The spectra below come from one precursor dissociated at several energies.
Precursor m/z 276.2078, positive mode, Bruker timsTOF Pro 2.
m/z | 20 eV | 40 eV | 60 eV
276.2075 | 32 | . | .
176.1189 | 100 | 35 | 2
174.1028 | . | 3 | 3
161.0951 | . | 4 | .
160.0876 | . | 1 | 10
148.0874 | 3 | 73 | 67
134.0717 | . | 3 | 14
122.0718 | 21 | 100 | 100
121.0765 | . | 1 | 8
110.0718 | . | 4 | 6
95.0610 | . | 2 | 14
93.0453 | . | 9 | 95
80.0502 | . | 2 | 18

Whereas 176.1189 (C10H14N3+) is the most intense fragment under gentle conditions, 122.0718 (C6H8N3+) prevails under harsh ones.
The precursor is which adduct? [M+H]+. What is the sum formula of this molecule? C16H25N3O. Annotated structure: Cc1ccnc(N2CCC(OCC3CCCC3)CC2)n1.
